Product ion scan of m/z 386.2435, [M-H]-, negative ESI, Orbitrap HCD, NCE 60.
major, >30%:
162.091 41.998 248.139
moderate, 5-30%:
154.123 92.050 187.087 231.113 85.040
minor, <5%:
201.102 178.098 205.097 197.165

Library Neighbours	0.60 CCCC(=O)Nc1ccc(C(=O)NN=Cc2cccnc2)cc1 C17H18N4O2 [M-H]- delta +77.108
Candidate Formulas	C17H34ClN7O (-1.4 ppm), C20H32F3N3O (+2.7 ppm), C22H33N3O3 (-3.7 ppm); 16 CHNOPSFCl formulas within 5 ppm
Formula	C22H33N3O3
Precursor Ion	C22H32N3O3-
Fragments	248.139 C13H18N3O2-; 231.113 C13H15N2O2-; 187.087 C11H11N2O-; 162.091 C10H12NO-; 154.123 C9H16NO-; 92.050 C6H6N-; 85.040 C3H5N2O-; 41.998 CNO-
Smiles	CC(C)C(=O)Nc1ccc(C(=O)NCCNC(=O)CCC2CCCCC2)cc1
